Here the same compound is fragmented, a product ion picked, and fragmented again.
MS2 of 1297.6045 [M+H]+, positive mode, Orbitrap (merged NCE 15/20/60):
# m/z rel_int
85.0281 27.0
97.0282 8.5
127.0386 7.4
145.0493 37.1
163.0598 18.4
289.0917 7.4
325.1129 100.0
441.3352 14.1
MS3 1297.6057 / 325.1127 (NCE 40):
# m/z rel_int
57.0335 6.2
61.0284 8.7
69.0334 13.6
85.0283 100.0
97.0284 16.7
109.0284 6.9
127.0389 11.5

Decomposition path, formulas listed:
C60H97O30+, minus C48H76O20 gives C12H21O10+
- Composition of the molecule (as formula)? C60H96O30
- From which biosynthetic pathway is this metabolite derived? Terpenoids / Triterpenoids
- Structure, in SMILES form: CC1(C)CCC2(C(=O)OC3OC(COC4OC(CO)C(O)C(O)C4OC4OC(CO)C(O)C(O)C4O)C(O)C(OC4OC(CO)C(O)C(O)C4O)C3O)CCC3(C)C(=CCC4C5(C)CCC(O)C(C)(C(=O)OC6OC(CO)C(O)C(O)C6O)C5CCC43C)C2C1
